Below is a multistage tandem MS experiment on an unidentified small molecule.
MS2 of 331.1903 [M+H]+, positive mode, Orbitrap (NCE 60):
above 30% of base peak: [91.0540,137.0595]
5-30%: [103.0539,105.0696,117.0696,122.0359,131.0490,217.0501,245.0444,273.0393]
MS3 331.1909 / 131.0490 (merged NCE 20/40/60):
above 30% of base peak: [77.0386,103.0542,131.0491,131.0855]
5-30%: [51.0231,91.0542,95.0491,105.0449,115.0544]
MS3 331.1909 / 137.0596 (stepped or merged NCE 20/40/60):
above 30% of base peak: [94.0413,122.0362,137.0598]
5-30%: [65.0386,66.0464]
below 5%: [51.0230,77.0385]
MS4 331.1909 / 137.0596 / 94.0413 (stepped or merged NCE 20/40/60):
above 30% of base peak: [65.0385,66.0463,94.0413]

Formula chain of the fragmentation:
C20H27O4+, minus C11H20O3 gives C9H7O+
C20H27O4+, minus C12H18O2 gives C8H9O2+, minus C2H3O gives C6H6O+
Question: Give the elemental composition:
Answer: C20H26O4
Question: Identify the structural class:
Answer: Phenylpropanoids and polyketides > Diarylheptanoids > Linear diarylheptanoids
Question: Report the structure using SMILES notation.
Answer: COc1cc(CCC(O)CC(O)CCc2ccccc2)ccc1O
Question: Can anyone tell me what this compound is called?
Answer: 1-(4-hydroxy-3-methoxyphenyl)-7-phenylheptane-3,5-diol
Question: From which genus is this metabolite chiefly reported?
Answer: Alpinia
